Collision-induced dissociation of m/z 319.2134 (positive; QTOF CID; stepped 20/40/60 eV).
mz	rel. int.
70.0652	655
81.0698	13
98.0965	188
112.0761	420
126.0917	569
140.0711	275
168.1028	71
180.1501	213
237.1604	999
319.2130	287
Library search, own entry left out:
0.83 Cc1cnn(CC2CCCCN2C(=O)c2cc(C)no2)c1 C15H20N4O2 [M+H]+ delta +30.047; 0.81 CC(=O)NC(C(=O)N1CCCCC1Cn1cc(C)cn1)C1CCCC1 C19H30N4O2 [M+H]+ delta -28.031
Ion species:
[M+H]+
Monoisotopic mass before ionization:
318.2056
Predicted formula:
C17H26N4O2
Best-matching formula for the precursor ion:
C17H27N4O2+
Major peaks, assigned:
237.1604 C13H21N2O2+; 180.1501 C10H18N3+; 168.1028 C9H14NO2+; 140.0711 C7H10NO2+; 126.0917 C7H12NO+; 112.0761 C6H10NO+; 98.0965 C6H12N+; 70.0652 C4H8N+
Which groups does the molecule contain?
amide; piperidine; pyrrolidine; pyrazole
Propose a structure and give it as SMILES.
CC(=O)N1CCCC1C(=O)N1CCCCC1Cn1cc(C)cn1
